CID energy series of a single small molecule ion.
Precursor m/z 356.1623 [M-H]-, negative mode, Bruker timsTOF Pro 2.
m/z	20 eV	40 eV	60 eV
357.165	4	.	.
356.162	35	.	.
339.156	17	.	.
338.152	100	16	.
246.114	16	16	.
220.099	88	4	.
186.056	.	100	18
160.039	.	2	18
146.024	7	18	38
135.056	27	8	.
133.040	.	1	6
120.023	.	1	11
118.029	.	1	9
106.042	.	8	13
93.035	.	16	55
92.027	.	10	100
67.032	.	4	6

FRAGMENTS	338.152 C19H20N3O3-; 246.114 C14H16NO3-; 220.099 C12H14NO3-; 186.056 C11H8NO2-; 160.039 C9H6NO2-; 146.024 C8H4NO2-; 135.056 C7H7N2O-; 106.042 C5H4N3-
FORMULA	C19H23N3O4
SMILES	O=C(NC1CC(O)C1n1cccn1)c1ccc(OC2CCOCC2)cc1
